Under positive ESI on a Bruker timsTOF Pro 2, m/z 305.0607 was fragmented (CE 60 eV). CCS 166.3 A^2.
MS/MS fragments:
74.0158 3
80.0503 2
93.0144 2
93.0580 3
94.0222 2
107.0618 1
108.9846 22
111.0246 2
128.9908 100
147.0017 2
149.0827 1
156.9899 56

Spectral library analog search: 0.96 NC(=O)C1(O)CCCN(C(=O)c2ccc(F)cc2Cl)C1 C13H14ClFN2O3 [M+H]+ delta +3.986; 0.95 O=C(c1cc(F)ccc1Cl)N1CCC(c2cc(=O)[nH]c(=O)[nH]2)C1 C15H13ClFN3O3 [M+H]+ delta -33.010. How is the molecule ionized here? [M+H]+. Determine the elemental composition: C14H10ClFN4O. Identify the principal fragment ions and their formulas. 128.9908 C6H3ClF+. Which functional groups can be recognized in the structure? amide; benzene ring; pyridine; aryl fluoride; aryl chloride. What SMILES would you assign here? Cc1ccn2c(NC(=O)c3cc(F)ccc3Cl)nnc2c1.
